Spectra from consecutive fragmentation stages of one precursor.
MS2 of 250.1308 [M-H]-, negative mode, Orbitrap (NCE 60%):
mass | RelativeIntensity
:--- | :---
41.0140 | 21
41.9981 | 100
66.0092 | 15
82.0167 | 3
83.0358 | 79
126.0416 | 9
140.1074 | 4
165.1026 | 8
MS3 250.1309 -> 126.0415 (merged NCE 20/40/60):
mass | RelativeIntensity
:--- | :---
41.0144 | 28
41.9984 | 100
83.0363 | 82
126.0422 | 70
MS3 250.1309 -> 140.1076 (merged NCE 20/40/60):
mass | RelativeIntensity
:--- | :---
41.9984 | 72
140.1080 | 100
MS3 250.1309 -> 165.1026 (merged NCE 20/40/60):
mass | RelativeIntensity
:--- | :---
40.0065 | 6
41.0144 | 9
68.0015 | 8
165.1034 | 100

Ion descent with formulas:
C11H16N5O2- -(C8H12O)-> C3H4N5O-
C11H16N5O2- -(C3H2N4O)-> C8H14NO-
1. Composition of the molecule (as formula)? C11H17N5O2
2. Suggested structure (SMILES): NC(=O)c1n[nH]nc1NC(=O)CCC1CCCC1
